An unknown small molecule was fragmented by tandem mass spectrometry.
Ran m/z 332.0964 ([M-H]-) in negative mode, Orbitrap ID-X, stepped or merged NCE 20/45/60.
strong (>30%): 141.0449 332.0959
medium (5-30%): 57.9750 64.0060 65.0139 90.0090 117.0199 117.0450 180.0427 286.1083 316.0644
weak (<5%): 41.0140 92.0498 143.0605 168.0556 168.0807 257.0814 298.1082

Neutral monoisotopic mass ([M-H]-): 332.0964 + 1.0073 = 333.1037 Da
Even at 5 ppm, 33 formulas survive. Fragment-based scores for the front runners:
C18H15N5S -3.4 ppm, 100%
C12H14F3N5O3 -3.6 ppm, 75%
C11H20N5O3PS +3.7 ppm, 85%
Top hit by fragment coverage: C18H15N5S [-3.4 ppm, RDBE 14]
Interpreting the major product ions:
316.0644 C17H10N5S-, loss of CH4
286.1083 C17H12N5-, loss of CH2S
Fragment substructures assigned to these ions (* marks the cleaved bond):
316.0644 *Sc1nc(Nc2ccccc2)c2cnn(-c3ccccc3)c2n1
286.1083 *c1nc(Nc2ccccc2)c2cnn(-c3ccccc3)c2n1
The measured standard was 6-(methylsulfanyl)-N,1-diphenyl-1H-pyrazolo[3,4-d]pyrimidin-4-amine (C18H15N5S), SMILES CSc1nc(Nc2ccccc2)c2cnn(-c3ccccc3)c2n1.
